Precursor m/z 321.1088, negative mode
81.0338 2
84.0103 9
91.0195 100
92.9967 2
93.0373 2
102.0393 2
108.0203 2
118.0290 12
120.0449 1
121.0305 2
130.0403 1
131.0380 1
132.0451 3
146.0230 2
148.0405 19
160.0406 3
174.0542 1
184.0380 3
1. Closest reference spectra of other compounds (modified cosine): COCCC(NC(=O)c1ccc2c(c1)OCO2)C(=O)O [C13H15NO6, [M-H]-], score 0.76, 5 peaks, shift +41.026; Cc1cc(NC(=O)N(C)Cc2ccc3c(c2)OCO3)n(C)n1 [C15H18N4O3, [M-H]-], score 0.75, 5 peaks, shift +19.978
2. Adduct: [M-H]-
3. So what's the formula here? C15H18N2O6
4. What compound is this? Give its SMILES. CN(CC(=O)O)C1CN(C(=O)c2cccc3c2OCO3)CC1O
5. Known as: 2-{[(4R)-1-(1,3-dioxaindane-4-carbonyl)-4-hydroxypyrrolidin-3-yl](methyl)amino}acetic acid
6. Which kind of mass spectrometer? Bruker timsTOF Pro 2
7. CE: 60 eV
8. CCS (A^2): 180.6
